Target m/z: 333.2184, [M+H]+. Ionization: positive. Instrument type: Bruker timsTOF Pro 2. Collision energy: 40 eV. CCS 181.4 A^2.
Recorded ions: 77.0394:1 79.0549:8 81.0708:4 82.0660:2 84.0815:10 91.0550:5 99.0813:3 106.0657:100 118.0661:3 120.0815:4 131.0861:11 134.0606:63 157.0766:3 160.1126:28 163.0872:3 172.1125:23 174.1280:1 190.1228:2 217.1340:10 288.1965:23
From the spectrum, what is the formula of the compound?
C19H28N2O3
Can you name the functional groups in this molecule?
amide, tertiary amine, benzene ring, piperidine
Report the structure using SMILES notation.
NC(=O)C(c1ccccc1)N1CCC(OCC2CCCCO2)CC1
